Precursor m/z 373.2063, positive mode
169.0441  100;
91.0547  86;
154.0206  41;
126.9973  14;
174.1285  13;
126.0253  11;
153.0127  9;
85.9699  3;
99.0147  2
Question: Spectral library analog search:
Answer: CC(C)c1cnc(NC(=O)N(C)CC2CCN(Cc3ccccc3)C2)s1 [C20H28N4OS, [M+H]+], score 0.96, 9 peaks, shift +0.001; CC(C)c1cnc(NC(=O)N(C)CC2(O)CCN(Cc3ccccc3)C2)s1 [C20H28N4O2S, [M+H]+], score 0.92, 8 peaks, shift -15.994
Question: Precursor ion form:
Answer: [M+H]+
Question: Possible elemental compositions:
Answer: C20H28N4OS (+1.7 ppm), C10H29FN10S2 (-3.2 ppm), C22H29ClN2O (+5.9 ppm), C20H33FOS2 (+9.0 ppm); 58 CHNOPSFCl formulas within 10 ppm
Question: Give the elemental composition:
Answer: C20H28N4OS
Question: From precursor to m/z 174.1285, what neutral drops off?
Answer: C8H13N3OS
Question: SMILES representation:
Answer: O=C(Nc1ncc(C(C)C)s1)N(C)C1CCN(Cc2ccccc2)CC1
Question: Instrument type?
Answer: Bruker timsTOF Pro 2
Question: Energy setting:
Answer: 60 eV
Question: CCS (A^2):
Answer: 190.6
